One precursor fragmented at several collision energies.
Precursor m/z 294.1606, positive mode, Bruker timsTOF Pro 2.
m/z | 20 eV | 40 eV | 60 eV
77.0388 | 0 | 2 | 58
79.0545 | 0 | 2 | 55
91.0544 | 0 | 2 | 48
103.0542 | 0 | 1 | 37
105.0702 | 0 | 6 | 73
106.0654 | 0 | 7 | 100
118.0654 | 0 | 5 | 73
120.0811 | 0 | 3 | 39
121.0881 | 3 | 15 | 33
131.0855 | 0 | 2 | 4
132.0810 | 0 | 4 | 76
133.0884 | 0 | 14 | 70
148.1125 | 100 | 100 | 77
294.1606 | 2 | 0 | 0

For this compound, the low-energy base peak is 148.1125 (C10H14N+) and the high-energy base peak is 106.0654 (C7H8N+).
{"adduct": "[M+H]+", "fragments": "148.1125 C10H14N+, 133.0884 C9H11N+, 132.0810 C9H10N+, 121.0881 C8H11N+, 120.0811 C8H10N+, 118.0654 C8H8N+, 106.0654 C7H8N+, 105.0702 C8H9+", "formula": "C18H19N3O", "smiles": "Cc1cccc(NC(C)C(=O)Nc2cccc(C#N)c2)c1C"}
